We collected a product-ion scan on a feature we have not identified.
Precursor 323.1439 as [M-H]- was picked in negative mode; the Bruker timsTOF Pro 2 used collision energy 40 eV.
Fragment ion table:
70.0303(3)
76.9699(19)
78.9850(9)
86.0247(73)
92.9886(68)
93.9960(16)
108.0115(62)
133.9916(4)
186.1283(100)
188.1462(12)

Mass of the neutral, [M-H]- basis: 323.1439 + 1.0073 = 324.1512 Da
Note: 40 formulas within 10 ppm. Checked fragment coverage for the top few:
C16H24N2O3S +1.3 ppm, 100%
C10H25N6O2PS +4.5 ppm, 99%
C9H21FN8O2S +6.0 ppm, 100%
Tie-break: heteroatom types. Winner C16H24N2O3S (+1.3 ppm, RDBE 6); runner-up C9H21FN8O2S needs more element kinds.
Explained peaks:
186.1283 C13H16N-, loss of C3H7NO3S
133.9916 C3H4NO3S-, loss of C13H19N
108.0115 C2H6NO2S-, loss of C14H17NO
93.9960 CH4NO2S-, loss of C15H19NO
92.9886 CH3NO2S-, loss of C15H20NO
78.9850 CH3O2S-, loss of C15H20N2O
76.9699 CHO2S-, loss of C15H22N2O
For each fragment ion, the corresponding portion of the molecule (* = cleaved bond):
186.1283 *N1CCc2ccc(C(C)(C)C)cc2C1
133.9916 *C(=O)CS(=O)(=O)NC
108.0115 *CS(=O)(=O)NC
93.9960 *S(=O)(=O)NC
Formula C16H24N2O3S - structure CNS(=O)(=O)CC(=O)N1CCc2ccc(C(C)(C)C)cc2C1.
